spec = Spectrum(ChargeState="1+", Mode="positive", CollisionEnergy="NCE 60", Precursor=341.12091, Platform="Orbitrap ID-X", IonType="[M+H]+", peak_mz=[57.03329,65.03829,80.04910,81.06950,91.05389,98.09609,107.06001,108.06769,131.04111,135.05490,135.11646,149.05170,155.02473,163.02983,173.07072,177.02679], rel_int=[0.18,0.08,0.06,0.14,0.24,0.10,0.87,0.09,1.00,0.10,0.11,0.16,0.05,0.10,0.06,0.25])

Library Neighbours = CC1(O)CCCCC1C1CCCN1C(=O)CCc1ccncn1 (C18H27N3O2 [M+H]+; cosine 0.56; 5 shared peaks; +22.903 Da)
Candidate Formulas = C13H26ClN2O2PS (-1.4 ppm), C13H12N10O2 (-2.5 ppm), C15H15F3N4O2 (-3.2 ppm), C11H21ClN4O6 (-3.9 ppm); 39 CHNOPSFCl formulas within 5 ppm
Formula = C15H15F3N4O2
Fragments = 177.02679 C6H4F3N2O+; 131.04111 C5H5F2N2+; 107.06001 C6H7N2+
Smiles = CCC(=O)Nc1ccc(NC(=O)c2cc(C(F)(F)F)nn2C)cc1
